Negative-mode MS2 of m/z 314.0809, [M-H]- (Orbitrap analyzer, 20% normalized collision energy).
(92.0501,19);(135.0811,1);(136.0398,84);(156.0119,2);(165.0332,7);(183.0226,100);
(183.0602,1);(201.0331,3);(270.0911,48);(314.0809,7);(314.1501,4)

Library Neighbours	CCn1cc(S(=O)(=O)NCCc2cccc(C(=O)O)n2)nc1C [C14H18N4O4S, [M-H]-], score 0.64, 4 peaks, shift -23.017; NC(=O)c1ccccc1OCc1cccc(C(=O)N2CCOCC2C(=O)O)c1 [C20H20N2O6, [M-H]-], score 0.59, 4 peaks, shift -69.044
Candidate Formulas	C12H17N3O5S (-2.3 ppm), C12H20ClF2NO2S (+3.3 ppm), C18H12F3NO (+3.4 ppm); 29 CHNOPSFCl formulas within 5 ppm
Formula	C12H17N3O5S
Groups	carboxylic acid, sulfonamide, pyridine, morpholine
Smiles	O=C(O)c1cccc(CCNS(=O)(=O)N2CCOCC2)n1
